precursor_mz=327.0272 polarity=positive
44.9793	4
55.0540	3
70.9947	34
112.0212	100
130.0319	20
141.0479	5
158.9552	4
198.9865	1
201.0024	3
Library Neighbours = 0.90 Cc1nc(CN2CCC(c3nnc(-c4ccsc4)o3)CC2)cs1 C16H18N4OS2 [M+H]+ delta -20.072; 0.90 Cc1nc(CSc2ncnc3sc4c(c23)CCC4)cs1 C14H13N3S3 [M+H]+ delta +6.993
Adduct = [M+H]+
Neutral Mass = 326.0201
Formula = C12H15BrN4S
Fragments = 201.0024 C7H10BrN2+, 158.9552 C4H4BrN2+, 141.0479 C6H9N2S+, 112.0212 C5H6NS+, 55.0540 C4H7+
Name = 4-({3-[(4-bromo-1H-pyrazol-1-yl)methyl]azetidin-1-yl}methyl)-2-methyl-1,3-thiazole
Smiles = c1(C)nc(CN2CC(Cn3cc(Br)cn3)C2)cs1
Instrument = Orbitrap ID-X
Collision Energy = NCE 60%
